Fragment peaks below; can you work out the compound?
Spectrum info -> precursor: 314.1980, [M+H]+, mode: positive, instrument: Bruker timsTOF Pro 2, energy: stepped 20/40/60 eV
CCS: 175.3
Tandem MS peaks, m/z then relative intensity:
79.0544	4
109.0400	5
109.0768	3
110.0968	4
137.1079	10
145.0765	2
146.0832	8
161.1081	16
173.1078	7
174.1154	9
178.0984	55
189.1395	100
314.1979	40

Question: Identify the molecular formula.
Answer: C17H23N5O
Question: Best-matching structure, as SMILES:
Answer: COc1ccnc(N2CCCC2c2nc3c(n2C)CCCC3)n1
